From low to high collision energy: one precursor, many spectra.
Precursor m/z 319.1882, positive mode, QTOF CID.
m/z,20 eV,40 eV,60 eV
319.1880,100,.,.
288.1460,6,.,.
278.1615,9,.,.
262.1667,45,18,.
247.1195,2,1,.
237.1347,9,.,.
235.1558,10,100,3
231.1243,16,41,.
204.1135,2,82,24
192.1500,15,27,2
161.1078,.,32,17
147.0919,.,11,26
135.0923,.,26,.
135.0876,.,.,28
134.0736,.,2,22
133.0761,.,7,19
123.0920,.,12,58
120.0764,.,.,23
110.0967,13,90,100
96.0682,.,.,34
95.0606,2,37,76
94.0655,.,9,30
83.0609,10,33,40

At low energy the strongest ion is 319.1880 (C15H23N6O2+), but at high energy 110.0967 (C7H12N+) outgrows it.
Q: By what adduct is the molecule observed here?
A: [M+H]+
Q: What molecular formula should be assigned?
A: C15H22N6O2
Q: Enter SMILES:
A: Cc1nonc1C(=O)NCC1CCCN(C)C1c1cncn1C
